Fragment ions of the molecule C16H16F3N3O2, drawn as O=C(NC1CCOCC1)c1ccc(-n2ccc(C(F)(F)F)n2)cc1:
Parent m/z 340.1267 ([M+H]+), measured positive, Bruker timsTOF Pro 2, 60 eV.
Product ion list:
tall (30-100%): 211.0478; 191.0420
medium (5-30%): 239.0435; 184.0377; 171.0354; 164.0309; 142.0527; 141.0458; 134.0403; 116.0497
short (0-5%): 210.0404; 172.0308; 144.0252; 133.0450; 115.0417; 89.0389
